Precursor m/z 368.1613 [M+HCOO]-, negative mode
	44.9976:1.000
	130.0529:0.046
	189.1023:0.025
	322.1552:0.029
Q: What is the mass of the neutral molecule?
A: 323.1634
Q: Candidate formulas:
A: C19H21N3O2 (-0.9 ppm), C16H25ClF3N (+1.0 ppm), C11H23ClFN7O (-1.8 ppm), C14H24F3N3S (-3.7 ppm); 14 CHNOPSFCl formulas within 5 ppm
Q: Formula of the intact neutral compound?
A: C19H21N3O2
Q: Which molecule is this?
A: 1-benzyl-3-(1-(2-methoxyethyl)-1H-indol-4-yl)urea
Q: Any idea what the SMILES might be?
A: COCCn1ccc2c(NC(=O)NCc3ccccc3)cccc21
Q: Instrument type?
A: Orbitrap ID-X
Q: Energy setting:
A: NCE 15/20/60 merged
